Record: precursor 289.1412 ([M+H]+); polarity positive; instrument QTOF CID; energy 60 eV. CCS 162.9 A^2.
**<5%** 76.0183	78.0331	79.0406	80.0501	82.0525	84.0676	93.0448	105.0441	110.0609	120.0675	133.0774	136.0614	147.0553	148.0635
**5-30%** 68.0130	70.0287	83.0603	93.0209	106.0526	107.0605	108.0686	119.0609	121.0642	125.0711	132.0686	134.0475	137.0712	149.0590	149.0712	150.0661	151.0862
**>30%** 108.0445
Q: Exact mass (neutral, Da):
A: 288.1335
Q: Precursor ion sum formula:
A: C13H17N6O2+
Q: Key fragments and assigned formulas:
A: 151.0862 C8H11N2O+; 137.0712 C7H9N2O+; 108.0445 C6H6NO+
Q: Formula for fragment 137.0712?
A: C7H9N2O+
Q: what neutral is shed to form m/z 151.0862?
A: C5H6N4O
Q: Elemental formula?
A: C13H16N6O2
Q: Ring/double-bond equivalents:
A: 9
Q: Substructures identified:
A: amide; methoxy; aniline nitrogen; pyridine; piperazine
Q: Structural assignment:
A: COc1ccnc(N2CCN(C(=O)c3c[nH]nn3)CC2)c1
